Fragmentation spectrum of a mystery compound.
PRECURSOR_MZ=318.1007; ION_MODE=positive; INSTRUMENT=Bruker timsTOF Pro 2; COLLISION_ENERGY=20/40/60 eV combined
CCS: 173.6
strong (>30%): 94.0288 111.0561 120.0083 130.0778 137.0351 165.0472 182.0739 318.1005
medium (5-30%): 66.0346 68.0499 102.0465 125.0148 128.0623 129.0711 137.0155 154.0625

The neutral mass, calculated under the [M+H]+ assumption, is 318.1007 - 1.0073 = 317.0934 Da.
55 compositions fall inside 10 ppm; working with C16H16ClN3O2 (+1.0 ppm; RDBE 10).
Here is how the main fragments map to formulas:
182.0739 C10H13ClN+, loss of C6H4N2O2
165.0472 C10H10Cl+, loss of C6H7N3O2
137.0351 C6H5N2O2+, loss of C10H12ClN
120.0083 C6H2NO2+, loss of C10H15ClN2
94.0288 C5H4NO+, loss of C11H13ClN2O
Structural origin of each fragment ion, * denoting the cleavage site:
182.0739 *NCC1(c2cccc(Cl)c2)CC1
165.0472 *CC1(c2cccc(Cl)c2)CC1
137.0351 *C(=O)c1cc(C(N)=O)c[nH]1
120.0083 *C(=O)c1c[nH]c(C(*)=O)c1
Candidate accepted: NC(=O)c1c[nH]c(C(=O)NCC2(c3cccc(Cl)c3)CC2)c1, C16H16ClN3O2.
